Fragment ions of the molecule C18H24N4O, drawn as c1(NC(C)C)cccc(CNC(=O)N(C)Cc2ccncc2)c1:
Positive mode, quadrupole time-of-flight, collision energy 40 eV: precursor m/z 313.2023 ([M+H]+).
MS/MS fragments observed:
Large	106.065,121.077
Medium	80.050,91.054,92.050,94.066,123.092,131.086,133.089,148.112,165.090
Small	149.072
